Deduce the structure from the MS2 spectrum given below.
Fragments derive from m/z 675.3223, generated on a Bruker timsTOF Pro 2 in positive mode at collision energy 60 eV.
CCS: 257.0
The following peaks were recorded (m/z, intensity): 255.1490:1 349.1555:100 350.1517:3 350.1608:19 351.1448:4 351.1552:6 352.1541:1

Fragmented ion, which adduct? [2M+Na]+. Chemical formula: C16H26N2O3S. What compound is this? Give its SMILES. c1(C)ccccc1CC(=O)NCCCN(C(C)C)S(C)(=O)=O. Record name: 2-(2-methylphenyl)-N-{3-[N-(propan-2-yl)methanesulfonamido]propyl}acetamide.
